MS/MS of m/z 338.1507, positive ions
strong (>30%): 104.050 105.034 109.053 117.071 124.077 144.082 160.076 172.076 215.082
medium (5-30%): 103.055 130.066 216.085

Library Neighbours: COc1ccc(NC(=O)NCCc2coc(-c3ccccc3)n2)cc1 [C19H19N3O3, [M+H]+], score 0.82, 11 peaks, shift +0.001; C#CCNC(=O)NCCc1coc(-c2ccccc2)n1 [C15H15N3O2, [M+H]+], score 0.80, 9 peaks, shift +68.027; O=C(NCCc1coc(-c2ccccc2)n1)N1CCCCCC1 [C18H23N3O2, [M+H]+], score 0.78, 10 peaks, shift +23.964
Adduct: [M+H]+
Formula: C19H19N3O3
Fragments: 215.082 C12H11N2O2+, 160.076 C10H10NO+, 144.082 C10H10N+, 124.077 C7H10NO+, 104.050 C7H6N+
Smiles: COc1ccccc1NC(=O)NCCc1coc(-c2ccccc2)n1
Instrument: Bruker timsTOF Pro 2
Collision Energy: 40 eV
Ccs: 181.7
